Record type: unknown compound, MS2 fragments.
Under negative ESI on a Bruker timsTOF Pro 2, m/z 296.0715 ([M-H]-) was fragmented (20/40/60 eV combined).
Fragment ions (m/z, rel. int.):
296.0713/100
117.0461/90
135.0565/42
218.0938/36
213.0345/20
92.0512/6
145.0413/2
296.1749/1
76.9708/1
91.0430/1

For [M-H]- the neutral molecule weighs 296.0715 + 1.0073 = 297.0788.
Elemental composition C12H15N3O4S (+1.5 ppm, RDBE 7), picked from 46 formulas within 10 ppm.
How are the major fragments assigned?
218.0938 C11H12N3O2-, loss of CH2O2S
213.0345 C8H9N2O3S-, loss of C4H5NO
135.0565 C7H7N2O-, loss of C5H7NO3S
117.0461 C7H5N2-, loss of C5H9NO4S
92.0512 C6H6N-, loss of C6H8N2O4S
Formula C12H15N3O4S - structure CS(=O)(=O)Nc1ccccc1C(=O)NC1CNC(=O)C1.
